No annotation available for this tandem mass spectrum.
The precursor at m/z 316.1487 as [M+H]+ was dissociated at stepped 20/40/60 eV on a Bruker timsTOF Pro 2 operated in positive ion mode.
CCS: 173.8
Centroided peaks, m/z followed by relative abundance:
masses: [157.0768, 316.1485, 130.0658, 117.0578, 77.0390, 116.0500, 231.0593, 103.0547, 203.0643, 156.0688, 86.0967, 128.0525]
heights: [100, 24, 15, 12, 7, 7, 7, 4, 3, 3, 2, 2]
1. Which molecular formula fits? C17H21N3OS
2. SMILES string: O=C(CSCc1ccn(-c2ccccc2)n1)N1CCCCC1
